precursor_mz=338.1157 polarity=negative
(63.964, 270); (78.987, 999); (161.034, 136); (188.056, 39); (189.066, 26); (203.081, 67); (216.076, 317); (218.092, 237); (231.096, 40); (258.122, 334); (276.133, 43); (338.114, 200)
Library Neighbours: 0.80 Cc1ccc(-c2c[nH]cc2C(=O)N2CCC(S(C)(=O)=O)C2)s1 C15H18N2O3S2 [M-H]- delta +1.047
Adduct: [M-H]-
Formula: C13H20F3N3O2S
Fragments: 258.122 C12H15F3N3-, 216.076 C9H9F3N3-, 78.987 CH3O2S-
Smiles: CS(=O)(=O)CCCN1CCCC(c2cc(C(F)(F)F)[nH]n2)C1
Name: 1-(3-methanesulfonylpropyl)-3-[5-(trifluoromethyl)-1H-pyrazol-3-yl]piperidine
Instrument: Bruker timsTOF Pro 2
Collision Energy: 40 eV
Ccs: 169.8
